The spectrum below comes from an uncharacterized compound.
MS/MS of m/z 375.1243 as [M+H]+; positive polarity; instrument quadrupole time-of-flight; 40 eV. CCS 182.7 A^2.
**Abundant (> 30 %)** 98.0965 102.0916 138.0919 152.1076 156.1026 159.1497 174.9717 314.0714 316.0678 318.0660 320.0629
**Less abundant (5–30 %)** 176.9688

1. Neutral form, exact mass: 374.1164
2. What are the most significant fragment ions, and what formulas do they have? 314.0714 C15H18Cl2NO2+; 156.1026 C8H14NO2+; 138.0919 C8H12NO+; 102.0916 C5H12NO+; 98.0965 C6H12N+
3. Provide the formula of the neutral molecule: C17H24Cl2N2O3
4. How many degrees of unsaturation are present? 6
5. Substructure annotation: amide, alcohol, tertiary amine, benzene ring, piperazine, aryl chloride
6. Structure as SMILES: CC1CN(C(=O)CCOc2ccc(Cl)cc2Cl)CC(C)N1CCO
